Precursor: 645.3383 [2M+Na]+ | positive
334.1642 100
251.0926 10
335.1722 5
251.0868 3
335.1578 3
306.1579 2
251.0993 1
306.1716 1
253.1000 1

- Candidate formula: C17H21N5O
- Determine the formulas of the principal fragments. 334.1642 C17H21N5NaO+; 251.0926 C14H11N4O+
- Which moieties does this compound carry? amide, secondary amine, benzene ring, pyrrolidine
- Deduced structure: Cc1ccc2c(c1)CCN2C(=O)c1cn(CC2CCCN2)nn1
- Instrument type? Bruker timsTOF Pro 2
- CE: 40 eV
- Collision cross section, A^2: 267.0
